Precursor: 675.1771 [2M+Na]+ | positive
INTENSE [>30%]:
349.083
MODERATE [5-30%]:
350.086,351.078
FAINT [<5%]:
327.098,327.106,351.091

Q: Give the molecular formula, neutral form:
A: C14H18N2O5S
Q: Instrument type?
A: Bruker timsTOF Pro 2
Q: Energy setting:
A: 20 eV
Q: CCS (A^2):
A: 247.8
